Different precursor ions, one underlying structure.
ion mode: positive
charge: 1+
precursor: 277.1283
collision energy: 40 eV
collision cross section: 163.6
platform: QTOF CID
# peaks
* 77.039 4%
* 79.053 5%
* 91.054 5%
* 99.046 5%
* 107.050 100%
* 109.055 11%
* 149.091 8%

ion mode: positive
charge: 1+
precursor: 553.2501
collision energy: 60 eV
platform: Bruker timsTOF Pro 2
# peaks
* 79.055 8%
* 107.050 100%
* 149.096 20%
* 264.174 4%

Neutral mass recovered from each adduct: 276.1210 from 277.1283 as [M+H]+; 276.1214 from 553.2501 as [2M+H]+.
Give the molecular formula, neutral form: C13H16N4O3
Key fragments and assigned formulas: from the [2M+H]+ precursor, 149.096 C10H13O+; 107.050 C7H7O+; 79.055 C6H7+
Compound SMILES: CC(C)Oc1ccccc1CNC(=O)c1nc(=O)[nH][nH]1
